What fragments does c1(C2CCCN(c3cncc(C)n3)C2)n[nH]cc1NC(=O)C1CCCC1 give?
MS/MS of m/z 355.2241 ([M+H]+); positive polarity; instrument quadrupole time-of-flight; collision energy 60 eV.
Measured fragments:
mz,intensity,formula
69.0709,217,C5H9+
93.0453,385,C5H5N2+
95.0612,165,C5H7N2+
96.0561,202,C4H6N3+
106.0653,115,C7H8N+
121.0767,101,C7H9N2+
122.0719,632,C6H8N3+
133.0762,172,C8H9N2+
148.0876,183,C8H10N3+
150.1030,149,C8H12N3+
162.1032,999,C9H12N3+
176.1189,109,C10H14N3+
